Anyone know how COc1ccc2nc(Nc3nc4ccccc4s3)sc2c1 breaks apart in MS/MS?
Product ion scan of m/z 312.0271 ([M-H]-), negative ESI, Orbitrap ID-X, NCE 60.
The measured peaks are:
m=57.9751 i=29, m=135.0015 i=4 C6H3N2S-, m=135.9855 i=5, m=162.9963 i=13 C7H3N2OS-, m=269.0078 i=8, m=297.0027 i=100 C14H7N3OS2-
